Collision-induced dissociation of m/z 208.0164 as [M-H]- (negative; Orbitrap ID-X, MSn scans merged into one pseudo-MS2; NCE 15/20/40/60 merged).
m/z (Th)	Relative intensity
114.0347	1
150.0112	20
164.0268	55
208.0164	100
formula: C10H8ClNO2
fragments: 164.0268 C9H7ClN-, 150.0112 C8H5ClN-
rdbe: 7
smiles: c12cc(Cl)ccc1ccn2CC(=O)O
